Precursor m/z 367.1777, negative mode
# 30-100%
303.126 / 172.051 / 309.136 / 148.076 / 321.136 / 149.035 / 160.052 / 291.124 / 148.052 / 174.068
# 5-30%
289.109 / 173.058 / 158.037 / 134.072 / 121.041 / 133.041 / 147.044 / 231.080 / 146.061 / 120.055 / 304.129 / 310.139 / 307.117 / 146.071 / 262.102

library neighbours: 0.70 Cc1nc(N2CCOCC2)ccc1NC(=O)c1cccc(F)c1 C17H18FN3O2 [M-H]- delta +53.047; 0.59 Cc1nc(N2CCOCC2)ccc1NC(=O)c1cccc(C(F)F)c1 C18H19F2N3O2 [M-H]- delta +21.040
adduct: [M-H]-
formula: C20H24N4O3
fragments: 321.136 C18H17N4O2-, 309.136 C17H17N4O2-, 303.126 C18H15N4O-, 291.124 C17H15N4O-, 172.051 C9H6N3O-, 160.052 C8H6N3O-, 148.076 C9H10NO-, 148.052 C7H6N3O-
smiles: c1cc(NC(=O)c2cccc(C(=O)N(C)C)c2)c(C)nc1N1CCOCC1
instrument: Bruker timsTOF Pro 2
collision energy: 60 eV
ccs: 202.9
